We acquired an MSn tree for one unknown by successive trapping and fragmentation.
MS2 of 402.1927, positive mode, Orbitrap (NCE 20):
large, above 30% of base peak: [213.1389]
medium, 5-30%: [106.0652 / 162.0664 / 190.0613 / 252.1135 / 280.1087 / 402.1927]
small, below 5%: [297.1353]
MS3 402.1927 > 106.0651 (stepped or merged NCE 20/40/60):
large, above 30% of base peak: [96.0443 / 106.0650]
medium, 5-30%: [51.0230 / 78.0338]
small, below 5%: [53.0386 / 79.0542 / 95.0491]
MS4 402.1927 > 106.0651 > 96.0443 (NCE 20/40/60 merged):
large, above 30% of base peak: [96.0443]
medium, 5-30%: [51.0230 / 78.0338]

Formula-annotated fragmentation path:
C23H24N5O2+ -(C16H16N4O2)-> C7H8N+
{"adduct": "[M+H]+", "formula": "C23H23N5O2", "smiles": "Cc1nc2cc[nH]n2c(=O)c1CC(=O)N(Cc1ccccc1)C(C)c1ccccn1"}
